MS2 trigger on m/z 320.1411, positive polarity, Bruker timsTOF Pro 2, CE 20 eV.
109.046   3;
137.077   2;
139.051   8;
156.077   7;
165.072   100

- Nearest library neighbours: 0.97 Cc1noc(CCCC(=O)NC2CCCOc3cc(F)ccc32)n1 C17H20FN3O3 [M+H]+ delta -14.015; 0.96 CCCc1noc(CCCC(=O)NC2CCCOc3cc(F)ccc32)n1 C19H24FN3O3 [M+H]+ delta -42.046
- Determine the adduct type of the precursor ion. [M+H]+
- Formula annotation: C16H18FN3O3
- Name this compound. N-(8-fluoro-2,3,4,5-tetrahydro-1-benzoxepin-5-yl)-3-(3-methyl-1,2,4-oxadiazol-5-yl)propanamide
- SMILES: Cc1noc(CCC(=O)NC2CCCOc3cc(F)ccc32)n1
